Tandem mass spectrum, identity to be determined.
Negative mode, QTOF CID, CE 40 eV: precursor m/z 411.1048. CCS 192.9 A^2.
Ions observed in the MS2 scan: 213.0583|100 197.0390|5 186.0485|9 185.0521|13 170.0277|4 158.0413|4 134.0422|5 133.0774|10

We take [M-H]-, so the intact neutral weighs 411.1048 + 1.0073 = 412.1121 Da.
formula_candidates=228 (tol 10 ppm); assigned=C19H17FN6O2S; error=+0.7 ppm; rdbe=14
MS2 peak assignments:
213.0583 C11H6FN4-, loss of C8H10N2O2S
197.0390 C8H9N2O2S-, loss of C11H7FN4
170.0277 C7H8NO2S-, loss of C12H8FN5
Fragment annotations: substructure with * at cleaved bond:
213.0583 *c1ccc2nnc(-c3ccc(F)cc3)n2n1
197.0390 *NCc1ccc(S(N)(=O)=O)c(C)c1
170.0277 *c1ccc(S(N)(=O)=O)c(C)c1
Conclusion: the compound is Cc1cc(CNc2ccc3nnc(-c4ccc(F)cc4)n3n2)ccc1S(N)(=O)=O, formula C19H17FN6O2S.
